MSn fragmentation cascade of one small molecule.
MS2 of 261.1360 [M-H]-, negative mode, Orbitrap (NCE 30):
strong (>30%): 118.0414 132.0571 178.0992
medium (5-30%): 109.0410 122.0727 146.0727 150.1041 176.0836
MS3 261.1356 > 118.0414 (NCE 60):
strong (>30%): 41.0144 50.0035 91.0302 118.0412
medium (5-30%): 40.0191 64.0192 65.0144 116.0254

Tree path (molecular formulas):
C13H17N4O2- -(C7H13NO2)-> C6H4N3-
{"formula": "C13H18N4O2", "smiles": "O=C(Nc1cccnc1N1CCOCC1)NC1CC1"}
